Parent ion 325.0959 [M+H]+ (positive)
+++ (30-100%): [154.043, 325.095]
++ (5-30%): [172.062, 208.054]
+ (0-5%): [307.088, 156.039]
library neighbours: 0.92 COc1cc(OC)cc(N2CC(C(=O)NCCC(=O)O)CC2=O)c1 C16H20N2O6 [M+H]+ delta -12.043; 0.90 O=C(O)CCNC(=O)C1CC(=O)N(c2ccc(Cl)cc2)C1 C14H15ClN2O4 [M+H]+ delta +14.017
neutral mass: 324.0877
candidate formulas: C11H18F2N4OS2 (-1.2 ppm), C15H17ClN2O4 (+2.9 ppm), C21H12N2O2 (-3.9 ppm), C10H17FN4O5S (-5.4 ppm); 75 CHNOPSFCl formulas within 10 ppm
formula: C15H17ClN2O4
smiles: N1(c2cc(Cl)ccc2C)CC(C(=O)NCCC(=O)O)CC1=O
instrument: Bruker timsTOF Pro 2
collision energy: 20 eV
ccs: 177.3
